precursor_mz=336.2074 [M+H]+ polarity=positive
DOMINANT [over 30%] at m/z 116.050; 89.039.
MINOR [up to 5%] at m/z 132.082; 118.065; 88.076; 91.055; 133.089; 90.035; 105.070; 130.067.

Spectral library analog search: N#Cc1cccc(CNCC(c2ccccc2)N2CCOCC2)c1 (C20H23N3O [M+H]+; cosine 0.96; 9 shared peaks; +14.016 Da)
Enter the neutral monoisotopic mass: 335.1998
Which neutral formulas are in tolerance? C21H25N3O (+1.1 ppm), C13H26F5N3O (+1.6 ppm), C16H25F4N3 (+5.0 ppm), C14H30N3O4P (+8.1 ppm); 20 CHNOPSFCl formulas within 10 ppm
Formula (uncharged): C21H25N3O
Signature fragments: 91.055 = benzyl/tropylium
Output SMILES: Cc1cccc(C(CNCc2cccc(C#N)c2)N2CCOCC2)c1
Instrument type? Bruker timsTOF Pro 2
CE: 60 eV
Collision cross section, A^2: 182.8
